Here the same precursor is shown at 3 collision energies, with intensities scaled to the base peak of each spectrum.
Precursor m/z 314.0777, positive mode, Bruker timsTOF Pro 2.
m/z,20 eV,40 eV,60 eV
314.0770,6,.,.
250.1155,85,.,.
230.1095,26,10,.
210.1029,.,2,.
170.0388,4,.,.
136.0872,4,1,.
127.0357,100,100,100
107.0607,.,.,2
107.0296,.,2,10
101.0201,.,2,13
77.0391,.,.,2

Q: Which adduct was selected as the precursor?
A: [M+H]+
Q: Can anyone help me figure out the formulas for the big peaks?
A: 127.0357 C7H5F2+
Q: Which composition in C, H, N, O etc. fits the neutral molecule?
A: C13H13F2N3O2S
Q: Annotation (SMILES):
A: Cc1cc(C)nc(NS(=O)(=O)Cc2ccc(F)cc2F)n1
